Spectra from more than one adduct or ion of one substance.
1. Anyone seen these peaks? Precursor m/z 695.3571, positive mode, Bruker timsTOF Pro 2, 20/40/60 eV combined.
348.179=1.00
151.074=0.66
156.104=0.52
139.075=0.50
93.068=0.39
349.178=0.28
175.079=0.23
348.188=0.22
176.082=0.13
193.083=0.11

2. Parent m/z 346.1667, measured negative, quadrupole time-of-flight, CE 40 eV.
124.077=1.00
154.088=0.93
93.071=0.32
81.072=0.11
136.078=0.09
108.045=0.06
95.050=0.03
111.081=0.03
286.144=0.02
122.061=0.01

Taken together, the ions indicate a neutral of 347.1749 from 695.3571 as [2M+H]+, 347.1740 from 346.1667 as [M-H]-.
1. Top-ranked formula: C19H25NO5
2. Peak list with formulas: from the [2M+H]+ precursor, 156.104 C8H14NO2+, 139.075 C8H11O2+
3. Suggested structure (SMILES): COc1cccc(C(C)(CC(=O)O)NC(=O)C2CC23CCOCC3)c1
4. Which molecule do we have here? 3-(3-methoxyphenyl)-3-({6-oxaspiro[2.5]octan-1-yl}formamido)butanoic acid
